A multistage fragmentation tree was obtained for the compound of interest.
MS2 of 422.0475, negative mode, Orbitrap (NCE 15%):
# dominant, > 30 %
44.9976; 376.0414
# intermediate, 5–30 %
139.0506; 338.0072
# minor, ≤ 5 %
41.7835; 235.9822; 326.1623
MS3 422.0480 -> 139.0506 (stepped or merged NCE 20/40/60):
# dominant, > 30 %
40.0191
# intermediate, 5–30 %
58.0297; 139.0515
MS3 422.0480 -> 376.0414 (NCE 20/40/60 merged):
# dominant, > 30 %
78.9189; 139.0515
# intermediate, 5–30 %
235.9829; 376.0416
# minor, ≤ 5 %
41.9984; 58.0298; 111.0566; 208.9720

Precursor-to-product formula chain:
C16H17BrN5O4- -(C10H10BrN3O2)-> C6H7N2O2-
C16H17BrN5O4- -(CH2O2)-> C15H15BrN5O2-
Q: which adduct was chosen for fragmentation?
[M+HCOO]-
Formula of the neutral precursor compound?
C15H16BrN5O2
Structure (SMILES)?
CN1CCC(NC(=O)Nc2cnn(-c3ccccc3Br)c2)C1=O
